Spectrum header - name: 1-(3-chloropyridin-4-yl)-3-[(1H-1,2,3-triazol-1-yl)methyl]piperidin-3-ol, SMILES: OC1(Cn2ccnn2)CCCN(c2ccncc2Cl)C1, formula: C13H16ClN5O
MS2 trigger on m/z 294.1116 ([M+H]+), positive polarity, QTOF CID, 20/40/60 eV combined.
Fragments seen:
294.112 100 C13H17ClN5O+
141.022 55 C6H6ClN2+
191.119 25 C11H15N2O+
155.038 23 C7H8ClN2+
209.085 21 C11H14ClN2+
113.003 18
156.045 13 C10H6NO+
167.038 11 C8H8ClN2+
